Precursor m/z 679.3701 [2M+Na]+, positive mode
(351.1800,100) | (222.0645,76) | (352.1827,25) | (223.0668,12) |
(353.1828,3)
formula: C18H24N4O2
smiles: Cc1cc(NC(=O)N2CC(C)(C)OCC2C)nn1-c1ccccc1
instrument: Bruker timsTOF Pro 2
collision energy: 60 eV
ccs: 262.4
